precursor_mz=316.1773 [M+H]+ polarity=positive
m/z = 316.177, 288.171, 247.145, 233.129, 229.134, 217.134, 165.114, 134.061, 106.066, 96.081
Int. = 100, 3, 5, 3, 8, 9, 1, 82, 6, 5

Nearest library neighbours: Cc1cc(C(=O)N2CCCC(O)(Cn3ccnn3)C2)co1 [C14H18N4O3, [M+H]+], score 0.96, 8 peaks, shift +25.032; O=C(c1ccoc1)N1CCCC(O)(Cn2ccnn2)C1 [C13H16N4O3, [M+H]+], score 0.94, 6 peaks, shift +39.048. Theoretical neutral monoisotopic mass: 315.1695. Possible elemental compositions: C16H21N5O2 (+1.6 ppm), C13H25ClF3N3 (+3.5 ppm), C11H27FN3O4P (-7.3 ppm), C13H25N5O2S (-9.1 ppm); 24 CHNOPSFCl formulas within 10 ppm. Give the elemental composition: C16H21N5O2. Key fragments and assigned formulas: 229.134 C14H17N2O+; 217.134 C13H17N2O+; 134.061 C8H8NO+. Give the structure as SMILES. CCc1cncc(C(=O)N2CCCC(O)(Cn3ccnn3)C2)c1. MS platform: Bruker timsTOF Pro 2. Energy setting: 20 eV. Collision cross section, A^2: 170.4.
